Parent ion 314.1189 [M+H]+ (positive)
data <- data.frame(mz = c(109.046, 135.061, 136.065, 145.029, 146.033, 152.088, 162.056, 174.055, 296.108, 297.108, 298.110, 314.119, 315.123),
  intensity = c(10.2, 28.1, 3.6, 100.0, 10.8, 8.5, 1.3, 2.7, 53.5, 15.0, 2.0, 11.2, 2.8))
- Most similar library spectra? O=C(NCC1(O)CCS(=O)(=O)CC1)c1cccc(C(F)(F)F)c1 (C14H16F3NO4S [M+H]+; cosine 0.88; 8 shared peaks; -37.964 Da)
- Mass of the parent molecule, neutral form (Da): 313.1114
- Provide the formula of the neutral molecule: C18H16FNO3
- Note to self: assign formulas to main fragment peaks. 296.108 C18H15FNO2+; 152.088 C9H11FN+; 135.061 C9H8F+; 109.046 C7H6F+
- Any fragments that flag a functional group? 109.046 = fluorobenzyl
- Hydrogen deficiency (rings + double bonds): 11
- Functional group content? amide, alcohol, benzene ring, furan, aryl fluoride
- Candidate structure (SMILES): O=C(NCC(CO)c1ccc(F)cc1)c1coc2ccccc12
- Which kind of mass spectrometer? Bruker timsTOF Pro 2
- Energy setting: 20 eV
- Collision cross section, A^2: 171.3
